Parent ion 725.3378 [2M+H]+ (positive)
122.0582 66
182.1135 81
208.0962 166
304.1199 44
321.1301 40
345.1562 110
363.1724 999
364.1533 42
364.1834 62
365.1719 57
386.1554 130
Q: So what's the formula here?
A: C19H23FN2O4
Q: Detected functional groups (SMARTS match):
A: ester, amide, alcohol, benzene ring, aryl fluoride
Q: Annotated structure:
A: CC(C)OC(=O)c1c(C)[nH]c(C(=O)NCc2ccc(CO)c(F)c2)c1C
Q: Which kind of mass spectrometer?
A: Bruker timsTOF Pro 2
Q: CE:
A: 40 eV
Q: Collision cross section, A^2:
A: 266.0
